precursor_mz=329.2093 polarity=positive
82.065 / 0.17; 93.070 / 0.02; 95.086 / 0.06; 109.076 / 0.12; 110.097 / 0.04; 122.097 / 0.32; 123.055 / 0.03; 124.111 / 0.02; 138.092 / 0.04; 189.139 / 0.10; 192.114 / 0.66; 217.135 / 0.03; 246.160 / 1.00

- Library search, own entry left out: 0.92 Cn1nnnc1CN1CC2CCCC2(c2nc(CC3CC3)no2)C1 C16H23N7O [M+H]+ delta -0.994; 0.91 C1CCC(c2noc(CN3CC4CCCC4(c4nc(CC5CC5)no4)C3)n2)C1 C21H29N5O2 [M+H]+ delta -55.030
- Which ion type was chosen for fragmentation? [M+H]+
- Neutral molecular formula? C17H24N6O
- MS2 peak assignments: 246.160 C14H20N3O+, 192.114 C10H14N3O+, 189.139 C12H17N2+, 123.055 C6H7N2O+, 122.097 C8H12N+, 110.097 C7H12N+, 109.076 C6H9N2+, 95.086 C7H11+
- Annotated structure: Cn1ncnc1CN1CC2CCCC2(c2nc(CC3CC3)no2)C1
- Which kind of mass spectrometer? Bruker timsTOF Pro 2
- Collision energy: 40 eV
- Collision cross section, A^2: 177.8
